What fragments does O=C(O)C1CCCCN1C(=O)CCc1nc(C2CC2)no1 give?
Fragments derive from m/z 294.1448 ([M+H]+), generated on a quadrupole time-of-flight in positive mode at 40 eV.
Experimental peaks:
82.0296 4 C4H4NO+
82.0657 3 C5H8N+
83.0610 34 C4H7N2+
84.0451 13 C4H6NO+
84.0816 100 C5H10N+
92.0499 7 C6H6N+
94.0654 5 C6H8N+
95.0608 6 C5H7N2+
109.0402 11 C5H5N2O+
109.0767 7 C6H9N2+
110.0243 4 C5H4NO2+
110.0605 6 C6H8NO+
120.0453 7 C7H6NO+
128.0713 3 C6H10NO2+
130.0871 32 C6H12NO2+
137.0720 12 C7H9N2O+
138.0925 8 C8H12NO+
165.0672 7 C8H9N2O2+
166.0868 2 C9H12NO2+
212.0930 4
